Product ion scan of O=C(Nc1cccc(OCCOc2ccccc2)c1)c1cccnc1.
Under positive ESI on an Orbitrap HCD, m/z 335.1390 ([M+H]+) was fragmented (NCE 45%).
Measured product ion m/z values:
| ProductMz | abundance |
| ----- | ----- |
| 215.0817 | 0.13 |
| 121.0647 | 0.31 |
| 106.0286 | 1.00 |
| 103.0541 | 0.09 |
| 95.0490 | 0.12 |
| 93.0697 | 0.35 |
| 91.0541 | 0.16 |
| 78.0337 | 0.11 |
